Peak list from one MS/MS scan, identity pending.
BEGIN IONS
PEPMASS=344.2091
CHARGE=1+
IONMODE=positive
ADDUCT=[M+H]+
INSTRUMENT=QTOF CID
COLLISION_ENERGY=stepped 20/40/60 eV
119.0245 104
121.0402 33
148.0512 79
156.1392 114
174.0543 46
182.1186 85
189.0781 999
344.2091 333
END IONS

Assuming [M+H]+, subtracting the adduct gives 344.2091 - 1.0073 = 343.2018 Da for the neutral.
10 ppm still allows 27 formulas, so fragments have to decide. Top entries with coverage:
C13H28F3N5S +0.2 ppm, 86%
C15H26FN5O3 -0.4 ppm, 90%
C18H25N5O2 +2.9 ppm, 100%
C13H26ClN9 +5.4 ppm, 92%
C11H30FN7S2 +8.8 ppm, 92%
m/z 156.1392 -> C9H18NO+ (from C18H25N5O2); no match within C13H26ClN9.
Selected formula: C18H25N5O2 (error +2.9 ppm, RDBE 9).
Major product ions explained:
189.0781 C9H9N4O+, loss of C9H17NO
182.1186 C10H16NO2+, loss of C8H10N4
156.1392 C9H18NO+, loss of C9H8N4O
Spectrum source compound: Cc1nn(C)c2ncc(NC(=O)N3CCCC3C3CCOCC3)cc12, C18H25N5O2.
